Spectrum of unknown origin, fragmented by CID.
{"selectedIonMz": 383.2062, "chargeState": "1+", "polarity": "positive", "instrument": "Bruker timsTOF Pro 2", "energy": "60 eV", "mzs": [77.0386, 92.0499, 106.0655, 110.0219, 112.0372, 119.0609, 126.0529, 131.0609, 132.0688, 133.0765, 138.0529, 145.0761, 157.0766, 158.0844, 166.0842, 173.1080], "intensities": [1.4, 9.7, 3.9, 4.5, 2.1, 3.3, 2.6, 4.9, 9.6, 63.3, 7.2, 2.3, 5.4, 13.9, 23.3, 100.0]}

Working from [M+H]+: M = 383.2062 - 1.0073 = 382.1989 Da.
Formula: C19H25F3N4O, +2.3 ppm, RDBE 8 (one of 62 candidates at 10 ppm).
Diagnostic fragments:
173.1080 C8H14FN2O+, loss of C11H12F2N2
166.0842 C7H11F3N+, loss of C12H15N3O
158.0844 C10H10N2+, loss of C9H16F3N2O
138.0529 C5H7F3N+, loss of C14H19N3O
133.0765 C8H9N2+, loss of C11H17F3N2O
131.0609 C8H7N2+, loss of C11H19F3N2O
110.0219 C3H3F3N+, loss of C16H23N3O
106.0655 C7H8N+, loss of C12H18F3N3O
92.0499 C6H6N+, loss of C13H20F3N3O
Confirmed: Cn1c(C(C)(C)NC(=O)C2CCCN(CC(F)(F)F)C2)nc2ccccc21 (C19H25F3N4O).
